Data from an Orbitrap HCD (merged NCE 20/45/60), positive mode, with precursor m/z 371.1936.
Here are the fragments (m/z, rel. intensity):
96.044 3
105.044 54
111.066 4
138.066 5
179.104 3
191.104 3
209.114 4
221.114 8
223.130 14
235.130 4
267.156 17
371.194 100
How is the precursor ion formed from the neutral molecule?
[M+H]+
Best-fit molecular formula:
C17H22N8O2
Any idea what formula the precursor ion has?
C17H23N8O2+
What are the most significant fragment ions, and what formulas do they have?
267.156 C11H19N6O2+; 223.130 C9H15N6O+; 105.044 C6H5N2+
Groups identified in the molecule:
pyridine; morpholine
Output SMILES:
C(=NNc1nc(N2CCOCC2)nc(N2CCOCC2)n1)c1ccccn1
Known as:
2,4-di(morpholin-4-yl)-6-((2E)-2-(pyridin-2-ylmethylidene)hydrazinyl)-1,3,5-triazine
